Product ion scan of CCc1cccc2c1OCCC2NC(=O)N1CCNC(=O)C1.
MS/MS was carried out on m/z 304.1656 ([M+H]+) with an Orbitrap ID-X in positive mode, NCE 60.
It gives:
data = {105.0697: 100, 133.0648: 43, 161.0962: 28, 133.1011: 28, 132.0569: 18, 91.0540: 17, 99.0551: 7, 128.0619: 5, 143.0855: 5, 79.0540: 5, 119.0854: 4, 117.0698: 4}
